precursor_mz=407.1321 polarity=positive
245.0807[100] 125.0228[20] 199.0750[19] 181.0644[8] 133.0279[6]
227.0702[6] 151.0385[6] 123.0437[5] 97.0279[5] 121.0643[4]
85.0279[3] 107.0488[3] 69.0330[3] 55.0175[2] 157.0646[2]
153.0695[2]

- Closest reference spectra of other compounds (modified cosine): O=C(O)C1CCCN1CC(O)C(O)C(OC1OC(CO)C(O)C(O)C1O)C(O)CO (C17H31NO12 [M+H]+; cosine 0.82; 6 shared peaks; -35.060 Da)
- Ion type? [M+H]+
- State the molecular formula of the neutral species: C20H22O9
- Chemical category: Stilbenes / Stilbene glycosides
- Deduced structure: OCC1OC(Oc2c(O)cc(O)cc2C=Cc2ccc(O)cc2)C(O)C(O)C1O
- Which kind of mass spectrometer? Orbitrap ID-X
- Energy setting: merged NCE 15/20/60
